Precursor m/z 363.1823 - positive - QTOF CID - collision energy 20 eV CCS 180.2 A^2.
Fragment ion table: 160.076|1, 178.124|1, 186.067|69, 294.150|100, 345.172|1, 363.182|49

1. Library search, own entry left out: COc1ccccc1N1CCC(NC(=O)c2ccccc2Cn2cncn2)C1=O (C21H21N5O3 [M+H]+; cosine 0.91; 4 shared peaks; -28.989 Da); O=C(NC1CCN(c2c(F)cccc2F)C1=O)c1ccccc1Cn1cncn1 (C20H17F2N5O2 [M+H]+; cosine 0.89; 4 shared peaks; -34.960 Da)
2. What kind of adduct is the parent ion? [M+H]+
3. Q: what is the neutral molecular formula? C21H22N4O2
4. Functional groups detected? amide; benzene ring; morpholine
5. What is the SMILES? CC1(c2ccccc2)CN(C(=O)c2ccccc2Cn2cncn2)CCO1
